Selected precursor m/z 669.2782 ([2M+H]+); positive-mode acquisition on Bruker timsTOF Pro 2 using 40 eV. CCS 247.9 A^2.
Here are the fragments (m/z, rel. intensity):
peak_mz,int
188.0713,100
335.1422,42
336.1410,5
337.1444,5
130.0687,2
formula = C17H22N2O3S
name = 1-methyl-6-(6-methyl-1-oxo-1lambda4,4-thiazepane-4-carbonyl)-1,2,3,4-tetrahydroquinolin-2-one
smiles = CC1CN(C(=O)c2ccc3c(c2)CCC(=O)N3C)CCS(=O)C1
